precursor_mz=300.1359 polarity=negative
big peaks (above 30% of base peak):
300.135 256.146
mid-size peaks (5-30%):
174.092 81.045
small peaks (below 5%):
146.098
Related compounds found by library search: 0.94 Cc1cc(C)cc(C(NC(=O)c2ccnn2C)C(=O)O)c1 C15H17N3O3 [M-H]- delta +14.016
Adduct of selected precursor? [M-H]-
Computed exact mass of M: 301.1426
What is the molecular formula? C16H19N3O3
Q: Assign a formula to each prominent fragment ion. 256.146 C15H18N3O-, 174.092 C11H12NO-, 81.045 C4H5N2-
Give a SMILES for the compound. Cc1cc(C)cc(C(C)NC(=O)c2c(C(=O)O)cnn2C)c1
Instrument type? Bruker timsTOF Pro 2
Which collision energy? 20 eV
Collision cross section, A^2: 178.8
